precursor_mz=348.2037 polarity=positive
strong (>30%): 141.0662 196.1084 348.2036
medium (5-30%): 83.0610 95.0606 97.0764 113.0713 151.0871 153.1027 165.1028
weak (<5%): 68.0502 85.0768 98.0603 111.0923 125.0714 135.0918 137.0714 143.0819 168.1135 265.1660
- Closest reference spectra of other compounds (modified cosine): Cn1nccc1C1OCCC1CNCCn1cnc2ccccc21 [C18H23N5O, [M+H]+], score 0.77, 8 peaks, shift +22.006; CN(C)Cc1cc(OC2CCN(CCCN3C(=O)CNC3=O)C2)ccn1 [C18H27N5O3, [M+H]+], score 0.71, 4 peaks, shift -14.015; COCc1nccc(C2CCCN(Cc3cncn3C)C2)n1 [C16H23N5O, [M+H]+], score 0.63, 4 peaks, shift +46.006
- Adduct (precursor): [M+H]+
- neutral_monoisotopic_mass: 347.1957
- Formulas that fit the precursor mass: C17H25N5O3 (+2.0 ppm), C15H27F2N5S (+2.6 ppm), C14H29ClF3N3O (+3.7 ppm), C11H26N9O2P (+4.9 ppm), C17H28ClF2N3 (+7.0 ppm); 24 CHNOPSFCl formulas within 10 ppm
- Which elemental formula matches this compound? C17H25N5O3
- Write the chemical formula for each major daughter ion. 196.1084 C9H14N3O2+, 165.1028 C9H13N2O+, 153.1027 C8H13N2O+, 151.0871 C8H11N2O+, 141.0662 C6H9N2O2+, 113.0713 C5H9N2O+, 95.0606 C5H7N2+, 83.0610 C4H7N2+
- SMILES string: CCc1noc(COC2CN(CC3CCOC3c3ccnn3C)C2)n1
- Instrument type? Bruker timsTOF Pro 2
- Collision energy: 20/40/60 eV combined
- CCS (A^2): 175.4
